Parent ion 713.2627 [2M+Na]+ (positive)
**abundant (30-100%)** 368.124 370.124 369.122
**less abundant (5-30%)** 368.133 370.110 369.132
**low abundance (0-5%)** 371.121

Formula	C17H20ClN5O
Instrument	Bruker timsTOF Pro 2
Collision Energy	20 eV
Ccs	237.3
